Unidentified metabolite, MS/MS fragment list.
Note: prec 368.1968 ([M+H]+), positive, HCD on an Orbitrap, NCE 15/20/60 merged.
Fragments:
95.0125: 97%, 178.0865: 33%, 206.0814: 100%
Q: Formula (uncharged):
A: C21H25N3O3
Q: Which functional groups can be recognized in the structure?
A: amide, aniline nitrogen, benzene ring, piperidine, furan
Q: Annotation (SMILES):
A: C1CN(C(=O)C2CCCCN2C(=O)c2ccco2)Cc2ccccc2N1C
